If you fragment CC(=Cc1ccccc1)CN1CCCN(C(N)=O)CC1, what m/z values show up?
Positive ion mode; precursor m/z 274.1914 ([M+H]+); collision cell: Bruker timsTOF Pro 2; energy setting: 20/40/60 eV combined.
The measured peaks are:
|mz|I(rel)|Annotation|
|:---|:---|:---|
|91.055|0.56|C7H7+|
|101.108|0.02|C5H13N2+|
|115.055|0.07|C9H7+|
|116.062|0.12|C9H8+|
|128.062|0.03|C10H8+|
|129.070|0.07|C10H9+|
|131.086|1.00|C10H11+|
|231.186|0.15|C15H23N2+|
